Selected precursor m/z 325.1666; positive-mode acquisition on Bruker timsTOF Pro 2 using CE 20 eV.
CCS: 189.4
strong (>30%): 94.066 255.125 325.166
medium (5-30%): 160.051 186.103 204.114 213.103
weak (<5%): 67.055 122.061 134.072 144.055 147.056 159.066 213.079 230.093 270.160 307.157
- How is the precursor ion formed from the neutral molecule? [M+H]+
- Neutral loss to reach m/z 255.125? C4H6O
- MolecularFormula: C18H20N4O2
- Present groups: amide, nitrile, benzene ring
- What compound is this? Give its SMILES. CC(C)C(=O)Nc1cccc(-c2noc(C3(C#N)CCCC3)n2)c1
